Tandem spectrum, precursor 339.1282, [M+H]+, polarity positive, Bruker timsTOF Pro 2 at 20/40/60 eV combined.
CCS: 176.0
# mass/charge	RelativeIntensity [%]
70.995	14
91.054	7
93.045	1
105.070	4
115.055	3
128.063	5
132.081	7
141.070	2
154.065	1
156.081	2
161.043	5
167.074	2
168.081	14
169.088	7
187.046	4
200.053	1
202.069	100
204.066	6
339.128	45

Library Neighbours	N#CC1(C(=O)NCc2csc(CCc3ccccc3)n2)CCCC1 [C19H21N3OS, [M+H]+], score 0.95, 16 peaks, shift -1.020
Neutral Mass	338.1201
Formula	C18H18N4OS
Fragments	202.069 C12H12NS+, 187.046 C11H9NS+, 91.054 C7H7+
Diagnostic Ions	91.054 = benzyl/tropylium
Groups	amide, benzene ring, thiazole
Smiles	Cc1cnc(C(=O)NCc2csc(CCc3ccccc3)n2)cn1
